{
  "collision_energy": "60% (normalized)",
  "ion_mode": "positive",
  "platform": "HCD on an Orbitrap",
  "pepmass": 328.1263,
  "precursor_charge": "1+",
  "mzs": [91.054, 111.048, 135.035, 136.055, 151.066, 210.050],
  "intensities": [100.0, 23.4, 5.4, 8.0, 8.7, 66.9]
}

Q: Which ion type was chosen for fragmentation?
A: [M+H]+
Q: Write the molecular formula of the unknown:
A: C18H18FN3S
Q: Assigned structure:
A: Cc1nnc(SCCCc2ccccc2)n1-c1ccc(F)cc1
